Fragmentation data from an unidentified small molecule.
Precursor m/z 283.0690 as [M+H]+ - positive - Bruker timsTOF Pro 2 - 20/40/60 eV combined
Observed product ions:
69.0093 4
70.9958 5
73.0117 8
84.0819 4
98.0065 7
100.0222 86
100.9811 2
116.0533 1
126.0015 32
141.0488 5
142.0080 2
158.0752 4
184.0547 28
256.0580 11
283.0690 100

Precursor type [M+H]+; M(neutral) = 283.0690 - 1.0073 = 282.0617 Da.
47 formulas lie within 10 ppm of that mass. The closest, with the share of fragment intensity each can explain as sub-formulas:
C8H15FN4O2S2 -1.1 ppm, 100%
C11H14N4OS2 +2.9 ppm, 100%
C9H19N2O2PS2 -3.0 ppm, 100%
C8H12F2N4O3S +6.8 ppm, 100%
C13H15ClN2OS +8.4 ppm, 100%
Rather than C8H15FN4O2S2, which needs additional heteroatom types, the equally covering C11H14N4OS2 is selected (+2.9 ppm, RDBE 7).
Can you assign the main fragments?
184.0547 C7H10N3OS+, loss of C4H5NS
158.0752 C6H12N3S+, loss of C5H3NOS
141.0488 C6H9N2S+, loss of C5H6N2OS
126.0015 C5H4NOS+, loss of C6H11N3S
100.0222 C4H6NS+, loss of C7H9N3OS
98.0065 C4H4NS+, loss of C7H11N3OS
Product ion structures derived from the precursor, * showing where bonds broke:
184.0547 *C(=O)Nc1nnc(CC(C)C)s1
158.0752 *Nc1nnc(CC(C)C)s1
141.0488 *c1nnc(CC(C)C)s1
126.0015 *C(=O)c1scnc1C
Candidate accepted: Cc1ncsc1C(=O)Nc1nnc(CC(C)C)s1, C11H14N4OS2.
